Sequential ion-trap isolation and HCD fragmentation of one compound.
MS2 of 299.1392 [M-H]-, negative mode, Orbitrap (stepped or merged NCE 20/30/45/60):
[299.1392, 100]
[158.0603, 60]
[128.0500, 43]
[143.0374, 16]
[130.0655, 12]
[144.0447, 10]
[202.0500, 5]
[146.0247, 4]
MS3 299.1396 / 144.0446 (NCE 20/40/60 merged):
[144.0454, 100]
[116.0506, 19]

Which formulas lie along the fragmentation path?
C17H19N2O3-, minus C8H13NO2 gives C9H6NO-
Proposed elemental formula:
C17H20N2O3
Give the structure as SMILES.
COc1ccc2nccc(C(=O)NCC3CCOCC3)c2c1
